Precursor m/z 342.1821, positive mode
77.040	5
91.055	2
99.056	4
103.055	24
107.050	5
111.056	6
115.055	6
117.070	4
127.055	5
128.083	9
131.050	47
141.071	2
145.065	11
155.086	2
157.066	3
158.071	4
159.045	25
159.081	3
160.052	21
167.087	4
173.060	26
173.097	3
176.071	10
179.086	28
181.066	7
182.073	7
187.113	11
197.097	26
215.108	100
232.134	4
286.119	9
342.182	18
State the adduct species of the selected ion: [M+H]+. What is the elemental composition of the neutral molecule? C19H23N3O3. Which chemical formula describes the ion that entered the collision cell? C19H24N3O3+. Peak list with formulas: 215.108 C14H15O2+, 197.097 C14H13O+, 179.086 C14H11+, 173.060 C11H9O2+, 131.050 C9H7O+. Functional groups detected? amide, benzene ring. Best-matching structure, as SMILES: Cc1noc(CCNC(=O)C2CC23CC(C)(C)Oc2ccccc23)n1. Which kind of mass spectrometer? Bruker timsTOF Pro 2. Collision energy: 20/40/60 eV combined. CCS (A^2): 171.5.
